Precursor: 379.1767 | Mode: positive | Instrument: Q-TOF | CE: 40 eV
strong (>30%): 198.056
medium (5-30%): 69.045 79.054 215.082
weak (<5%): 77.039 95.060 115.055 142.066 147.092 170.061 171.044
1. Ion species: [M+H]+
2. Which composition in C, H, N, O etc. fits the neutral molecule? C21H22N4O3
3. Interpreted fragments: 215.082 C12H11N2O2+, 198.056 C12H8NO2+, 95.060 C5H7N2+, 79.054 C6H7+, 77.039 C6H5+, 69.045 C3H5N2+
4. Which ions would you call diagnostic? 77.039 = phenyl
5. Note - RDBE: 13
6. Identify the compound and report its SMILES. O=C(NC1CC(Cn2cccn2)CC1O)c1ccccc1Oc1cccnc1
